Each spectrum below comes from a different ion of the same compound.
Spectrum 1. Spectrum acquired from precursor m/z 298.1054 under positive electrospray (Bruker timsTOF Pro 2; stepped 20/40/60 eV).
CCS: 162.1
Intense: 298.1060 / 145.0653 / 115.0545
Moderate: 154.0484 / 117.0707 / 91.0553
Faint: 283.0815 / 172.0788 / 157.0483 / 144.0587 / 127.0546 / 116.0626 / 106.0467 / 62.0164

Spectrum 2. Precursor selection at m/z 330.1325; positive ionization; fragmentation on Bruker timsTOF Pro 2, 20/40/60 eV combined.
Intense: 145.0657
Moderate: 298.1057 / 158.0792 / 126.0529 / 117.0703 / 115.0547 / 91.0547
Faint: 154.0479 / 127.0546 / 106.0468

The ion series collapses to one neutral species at 329.1243 from 298.1054 as [M+H-CH3OH]+, 329.1252 from 330.1325 as [M+H]+.
Question: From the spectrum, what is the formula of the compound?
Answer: C16H18F3NO3
Question: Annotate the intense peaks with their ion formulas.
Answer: from the [M+H]+ precursor, 298.1057 C15H15F3NO2+; 158.0792 C5H11F3NO+; 117.0703 C9H9+; 115.0547 C9H7+; 91.0547 C7H7+
Question: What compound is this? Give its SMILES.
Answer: COCCN(CC(F)(F)F)C(=O)C(C)c1cc2ccccc2o1
